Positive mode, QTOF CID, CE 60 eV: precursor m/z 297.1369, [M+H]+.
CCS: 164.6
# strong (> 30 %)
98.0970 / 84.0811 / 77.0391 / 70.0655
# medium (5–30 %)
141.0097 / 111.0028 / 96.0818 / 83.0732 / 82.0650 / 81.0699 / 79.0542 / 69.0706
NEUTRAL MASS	296.1292
PRECURSOR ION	C15H22ClN2O2+
FRAGMENTS	98.0970 C6H12N+, 84.0811 C5H10N+, 81.0699 C6H9+, 77.0391 C6H5+, 70.0655 C4H8N+
DIAGNOSTIC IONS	84.0811 = tetrahydropyridinium (piperidine type); 77.0391 = phenyl
FORMULA	C15H21ClN2O2
RDBE	6
GROUPS	amide, primary amine, benzene ring, piperidine, aryl chloride
SMILES	CC(N)C(=O)N1CCCC(COc2ccccc2Cl)C1
